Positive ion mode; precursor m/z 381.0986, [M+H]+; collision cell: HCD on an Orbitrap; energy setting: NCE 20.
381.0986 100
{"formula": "C17H15F3N4OS"}
